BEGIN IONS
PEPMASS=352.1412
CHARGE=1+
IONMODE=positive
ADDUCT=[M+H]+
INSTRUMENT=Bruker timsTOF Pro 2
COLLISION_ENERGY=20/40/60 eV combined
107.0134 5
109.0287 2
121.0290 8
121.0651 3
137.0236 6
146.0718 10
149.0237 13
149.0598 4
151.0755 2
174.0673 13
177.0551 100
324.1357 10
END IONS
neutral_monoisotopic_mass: 351.1331
What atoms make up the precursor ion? C18H18N5O3+
Main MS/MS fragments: 177.0551 C10H9O3+; 149.0598 C9H9O2+; 149.0237 C8H5O3+; 137.0236 C7H5O3+; 121.0651 C8H9O+; 121.0290 C7H5O2+; 107.0134 C6H3O2+
Which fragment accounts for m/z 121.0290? C7H5O2+
Assign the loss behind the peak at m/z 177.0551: C8H9N5
What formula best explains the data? C18H17N5O3
Compute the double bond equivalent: 13
What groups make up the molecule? amide, benzene ring
Suggested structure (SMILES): Cc1c(NC(=O)c2ccc3c(c2)OCCCO3)cccc1-n1cnnn1
